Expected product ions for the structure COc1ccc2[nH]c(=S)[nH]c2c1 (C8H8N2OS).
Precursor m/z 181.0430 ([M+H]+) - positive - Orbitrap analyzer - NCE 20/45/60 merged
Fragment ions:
large, over 30%: 181.043 [C8H9N2OS+],166.020 [C7H6N2OS+]. medium, 5 to 30%: 148.063,138.025 [C6H6N2S+],133.040,111.014,123.068. small, up to 5%: 94.065,105.045,149.071.
